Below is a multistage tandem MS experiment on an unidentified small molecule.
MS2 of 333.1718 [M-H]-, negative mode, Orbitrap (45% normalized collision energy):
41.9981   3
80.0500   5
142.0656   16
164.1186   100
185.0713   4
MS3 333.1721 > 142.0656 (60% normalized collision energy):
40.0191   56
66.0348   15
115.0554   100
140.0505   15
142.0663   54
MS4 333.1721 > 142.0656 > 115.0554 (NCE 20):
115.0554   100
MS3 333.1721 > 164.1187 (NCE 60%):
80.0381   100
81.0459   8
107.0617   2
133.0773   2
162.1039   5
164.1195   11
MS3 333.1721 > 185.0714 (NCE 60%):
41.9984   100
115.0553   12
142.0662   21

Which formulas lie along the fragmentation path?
C20H21N4O- -(C10H13N3O)-> C10H8N- -(CHN)-> C9H7-
C20H21N4O- -(C11H7NO)-> C9H14N3-
C20H21N4O- -(C9H12N2)-> C11H9N2O-
FORMULA	C20H22N4O
SMILES	O=C(c1ccc(-c2ccccc2)[nH]1)N1CCC(Cc2ncc[nH]2)CC1
NAME	4-[(1H-imidazol-2-yl)methyl]-1-(5-phenyl-1H-pyrrole-2-carbonyl)piperidine
